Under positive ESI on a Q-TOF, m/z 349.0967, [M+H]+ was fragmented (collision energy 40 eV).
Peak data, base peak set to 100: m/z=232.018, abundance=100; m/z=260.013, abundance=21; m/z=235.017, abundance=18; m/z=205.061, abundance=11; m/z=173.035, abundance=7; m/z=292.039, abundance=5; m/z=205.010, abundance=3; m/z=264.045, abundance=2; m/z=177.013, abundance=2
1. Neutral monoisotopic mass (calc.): 348.0892
2. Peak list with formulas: 292.039 C12H10N3O4S+; 260.013 C11H6N3O3S+; 235.017 C10H7N2O3S+; 232.018 C10H6N3O2S+; 173.035 C9H5N2O2+
3. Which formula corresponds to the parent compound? C15H16N4O4S
4. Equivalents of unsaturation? 10
5. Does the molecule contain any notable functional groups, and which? ester, amide, methoxy, thioether, pyridine, pyrimidine
6. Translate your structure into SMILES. C=CCNC(=O)CSc1nc2nc(C)cc(C(=O)OC)c2c(=O)[nH]1
